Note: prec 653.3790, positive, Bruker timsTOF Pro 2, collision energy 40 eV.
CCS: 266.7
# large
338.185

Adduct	[2M+Na]+
Formula	C18H25N3O2
